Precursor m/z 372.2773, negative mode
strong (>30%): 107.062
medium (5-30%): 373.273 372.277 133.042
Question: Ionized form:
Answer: [M-H]-
Question: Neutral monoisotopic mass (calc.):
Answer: 373.2842
Question: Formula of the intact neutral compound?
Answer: C21H35N5O
Question: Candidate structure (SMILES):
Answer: Cc1cc(NC(=O)N(C)C2CCCCC2N(C)C2CCN(C)CC2)ccn1
Question: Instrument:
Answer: Bruker timsTOF Pro 2
Question: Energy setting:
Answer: 40 eV
Question: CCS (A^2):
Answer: 195.2
